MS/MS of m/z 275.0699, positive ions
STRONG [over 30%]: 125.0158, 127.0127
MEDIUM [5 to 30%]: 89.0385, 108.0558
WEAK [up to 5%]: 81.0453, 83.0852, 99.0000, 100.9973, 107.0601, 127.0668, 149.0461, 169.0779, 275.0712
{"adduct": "[M+H]+", "neutral_mass": "274.0621", "candidate_formulas": "C16H12F2S (-0.6 ppm), C13H11ClN4O (+1.8 ppm), C8H17ClFN2O3P (-8.4 ppm); 47 CHNOPSFCl formulas within 10 ppm", "formula": "C13H11ClN4O", "diagnostic_ions": "125.0158 = chlorobenzyl", "smiles": "Cn1ncc2c(=O)n(Cc3cccc(Cl)c3)cnc21", "instrument": "Bruker timsTOF Pro 2", "collision_energy": "40 eV", "ccs": "165.0"}
